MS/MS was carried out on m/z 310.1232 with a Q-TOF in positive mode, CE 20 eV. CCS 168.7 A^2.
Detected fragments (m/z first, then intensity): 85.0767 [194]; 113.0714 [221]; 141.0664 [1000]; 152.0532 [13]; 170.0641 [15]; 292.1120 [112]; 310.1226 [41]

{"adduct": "[M+H]+", "formula": "C14H19N3O3S", "smiles": "O=C1CNCCN1CC(=O)N1CCOC(c2cccs2)C1"}
